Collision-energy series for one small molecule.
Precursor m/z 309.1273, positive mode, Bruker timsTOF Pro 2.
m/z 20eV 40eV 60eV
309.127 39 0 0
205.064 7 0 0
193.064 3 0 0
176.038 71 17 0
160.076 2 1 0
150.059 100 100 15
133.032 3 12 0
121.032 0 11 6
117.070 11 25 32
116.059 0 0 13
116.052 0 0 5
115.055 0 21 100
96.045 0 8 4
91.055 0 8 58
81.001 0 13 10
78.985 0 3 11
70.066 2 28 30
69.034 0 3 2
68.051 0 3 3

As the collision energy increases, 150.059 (C5H12NO2S+) gives way to 115.055 (C9H7+) as the dominant ion.
ADDUCT	[M+H]+
FRAGMENTS	176.038 C6H10NO3S+, 150.059 C5H12NO2S+, 133.032 C5H9O2S+, 121.032 C4H9O2S+, 117.070 C9H9+, 115.055 C9H7+, 91.055 C7H7+, 81.001 CH5O2S+
FORMULA	C15H20N2O3S
SMILES	CS(=O)(=O)C1CCN(C(=O)NCC2Cc3ccccc32)C1
